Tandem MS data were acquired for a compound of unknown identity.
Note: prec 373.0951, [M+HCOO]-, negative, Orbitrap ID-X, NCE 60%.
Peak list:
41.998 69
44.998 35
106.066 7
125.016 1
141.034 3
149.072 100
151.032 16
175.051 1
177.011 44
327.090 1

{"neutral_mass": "328.0979", "precursor_ion": "C19H18ClN2O4-", "diagnostic_ions": "41.998 = cyanate", "formula": "C18H17ClN2O2", "groups": "amide; benzene ring; aryl chloride", "smiles": "Cc1ccc(NC(=O)C2CC2c2ccc(Cl)cc2)cc1C(N)=O"}
